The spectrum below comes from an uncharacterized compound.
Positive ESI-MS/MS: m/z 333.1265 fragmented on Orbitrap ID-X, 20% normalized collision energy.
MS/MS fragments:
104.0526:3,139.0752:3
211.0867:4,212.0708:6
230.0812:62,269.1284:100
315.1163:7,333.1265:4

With [M+H]+ as the ion type, we get M = 333.1265 - 1.0073 = 332.1192.
Mass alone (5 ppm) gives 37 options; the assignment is C17H20N2O3S, error -0.7 ppm, RDBE 9.
Taking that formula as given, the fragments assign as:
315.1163 C17H19N2O2S+, loss of water (H2O)
269.1284 C16H17N2O2+, loss of CH4OS
212.0708 C13H10NO2+, loss of C4H11NOS
211.0867 C13H11N2O+, loss of C4H10O2S
104.0526 C4H10NS+, loss of C13H11NO3
Top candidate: N-(1-methanesulfinylpropan-2-yl)-6-methyl-2-oxo-5-phenyl-1,2-dihydropyridine-3-carboxamide, C17H20N2O3S, SMILES Cc1[nH]c(=O)c(C(=O)NC(C)C[S+](C)[O-])cc1-c1ccccc1
